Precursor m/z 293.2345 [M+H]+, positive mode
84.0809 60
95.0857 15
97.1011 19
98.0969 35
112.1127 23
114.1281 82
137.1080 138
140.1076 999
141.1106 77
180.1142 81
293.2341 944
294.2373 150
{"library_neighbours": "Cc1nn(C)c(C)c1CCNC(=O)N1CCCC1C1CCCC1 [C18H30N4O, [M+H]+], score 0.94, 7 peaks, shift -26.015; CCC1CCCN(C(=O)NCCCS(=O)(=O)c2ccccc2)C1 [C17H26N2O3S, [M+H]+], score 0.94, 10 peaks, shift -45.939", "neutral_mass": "292.2263", "formula": "C16H28N4O", "precursor_ion": "C16H29N4O+", "smiles": "Cc1nn(C)c(C)c1CCNC(=O)N1CCCC1C(C)C", "instrument": "Bruker timsTOF Pro 2", "collision_energy": "20 eV", "ccs": "169.1"}
